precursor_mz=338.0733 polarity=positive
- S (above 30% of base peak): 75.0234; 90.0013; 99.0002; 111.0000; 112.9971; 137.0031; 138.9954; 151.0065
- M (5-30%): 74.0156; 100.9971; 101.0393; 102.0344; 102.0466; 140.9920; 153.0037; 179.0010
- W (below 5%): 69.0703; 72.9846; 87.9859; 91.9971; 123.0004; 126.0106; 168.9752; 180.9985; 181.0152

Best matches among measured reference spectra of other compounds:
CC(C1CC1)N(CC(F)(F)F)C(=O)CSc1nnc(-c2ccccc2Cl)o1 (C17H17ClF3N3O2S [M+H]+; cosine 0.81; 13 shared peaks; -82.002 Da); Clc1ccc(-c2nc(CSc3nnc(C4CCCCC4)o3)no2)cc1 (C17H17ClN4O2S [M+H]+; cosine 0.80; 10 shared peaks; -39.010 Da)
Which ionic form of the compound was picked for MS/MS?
[M+H]+
Which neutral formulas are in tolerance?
C15H16ClN3O2S (+2.5 ppm), C13H7N9O3 (-3.4 ppm), C13H15ClF3N3S (+9.8 ppm); 97 CHNOPSFCl formulas within 10 ppm
Formula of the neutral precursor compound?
C15H16ClN3O2S
Structure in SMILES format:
O=C(CSc1nnc(-c2ccccc2Cl)o1)NC1CCCC1
Substance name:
2-{[5-(2-chlorophenyl)-1,3,4-oxadiazol-2-yl]sulfanyl}-N-cyclopentylacetamide
MS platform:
Bruker timsTOF Pro 2
Energy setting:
60 eV
CCS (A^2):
182.3
